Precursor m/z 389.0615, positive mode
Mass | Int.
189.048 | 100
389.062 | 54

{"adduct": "[M+H]+", "candidate_formulas": "C16H18FO6PS (-0.9 ppm), C23H10F2O4 (-1.3 ppm), C21H13ClN4S (-1.9 ppm), C18H16N2O4S2 (-2.4 ppm), C12H22Cl2N4O2S2 (-4.9 ppm); 113 CHNOPSFCl formulas within 5 ppm", "formula": "C18H16N2O4S2", "precursor_ion": "C18H17N2O4S2+", "smiles": "CS(=O)(=O)c1cccc(C(=O)OC2CN(c3nc4ccccc4s3)C2)c1", "instrument": "Orbitrap ID-X", "collision_energy": "NCE 20%"}
